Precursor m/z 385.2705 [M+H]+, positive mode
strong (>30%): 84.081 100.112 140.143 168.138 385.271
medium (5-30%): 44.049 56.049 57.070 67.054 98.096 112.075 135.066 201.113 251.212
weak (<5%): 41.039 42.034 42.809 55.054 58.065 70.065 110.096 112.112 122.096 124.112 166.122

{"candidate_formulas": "C21H40N2S2 (-0.2 ppm), C26H34F2 (+1.0 ppm), C21H32N6O (-1.4 ppm), C14H37N6O4P (+4.8 ppm); 15 CHNOPSFCl formulas within 5 ppm", "formula": "C21H32N6O", "smiles": "CC(C)CN1CCCC(C(=O)NCC(Nc2ncnn3cccc23)C2CC2)C1", "instrument": "Orbitrap ID-X, MSn scans merged into one pseudo-MS2", "collision_energy": "NCE 15/20/40/45/60 merged"}
